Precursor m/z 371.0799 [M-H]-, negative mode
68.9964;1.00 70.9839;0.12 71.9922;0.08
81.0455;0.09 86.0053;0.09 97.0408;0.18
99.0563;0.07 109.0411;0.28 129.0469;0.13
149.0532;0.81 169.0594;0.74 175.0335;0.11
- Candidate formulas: C16H21Cl2F3O2 (+0.3 ppm), C15H15F3N4O2S (+1.1 ppm), C9H21Cl2F3N6S (-1.6 ppm), C15H18F2N4OS2 (-4.9 ppm); 154 CHNOPSFCl formulas within 10 ppm
- Neutral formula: C15H15F3N4O2S
- How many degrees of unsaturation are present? 9
- Detected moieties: amide; urea; benzene ring; trifluoromethyl
- Compound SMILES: CC(NC(=O)Nc1csnc1-c1ccccc1)C(=O)NCC(F)(F)F
- Instrument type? Bruker timsTOF Pro 2
- CE: 60 eV
- CCS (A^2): 179.2
